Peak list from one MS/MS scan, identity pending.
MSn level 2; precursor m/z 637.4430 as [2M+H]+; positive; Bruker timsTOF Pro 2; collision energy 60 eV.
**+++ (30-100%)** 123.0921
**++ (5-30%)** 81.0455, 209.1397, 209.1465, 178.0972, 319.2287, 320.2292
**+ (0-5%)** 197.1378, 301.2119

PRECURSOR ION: C32H53N12O2+
FRAGMENTS: 301.2119 C16H25N6+; 209.1397 C10H17N4O+; 197.1378 C9H17N4O+; 178.0972 C9H12N3O+; 123.0921 C7H11N2+; 81.0455 C4H5N2+
FORMULA: C16H26N6O
GROUPS: alcohol; tertiary amine; piperidine; imidazole
SMILES: CC(C)n1cncc1CN1CCCC(O)(Cc2nncn2C)C1
NAME: 3-[(4-methyl-4H-1,2,4-triazol-3-yl)methyl]-1-{[1-(propan-2-yl)-1H-imidazol-5-yl]methyl}piperidin-3-ol
